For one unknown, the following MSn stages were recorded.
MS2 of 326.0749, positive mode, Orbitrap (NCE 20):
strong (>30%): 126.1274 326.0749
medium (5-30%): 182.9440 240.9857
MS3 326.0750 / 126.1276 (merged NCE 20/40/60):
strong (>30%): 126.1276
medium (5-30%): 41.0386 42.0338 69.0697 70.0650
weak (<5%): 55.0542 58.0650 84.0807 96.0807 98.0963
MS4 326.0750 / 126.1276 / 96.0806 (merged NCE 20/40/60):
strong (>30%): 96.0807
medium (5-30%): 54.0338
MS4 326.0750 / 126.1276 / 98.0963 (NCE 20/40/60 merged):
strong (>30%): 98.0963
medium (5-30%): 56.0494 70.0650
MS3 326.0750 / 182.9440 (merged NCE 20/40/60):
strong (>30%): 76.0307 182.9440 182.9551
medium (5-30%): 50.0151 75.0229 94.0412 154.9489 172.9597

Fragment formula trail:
C15H21BrNO2+, minus C7H5BrO2 gives C8H16N+, minus C2H6 gives C6H10N+
C15H21BrNO2+, minus C7H5BrO2 gives C8H16N+, minus C2H4 gives C6H12N+
C15H21BrNO2+, minus C8H17NO gives C7H4BrO+
What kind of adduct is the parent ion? [M+H]+
Which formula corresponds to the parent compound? C15H20BrNO2
Suggested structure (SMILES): CC(CN1CCCCC1)OC(=O)c1ccccc1Br
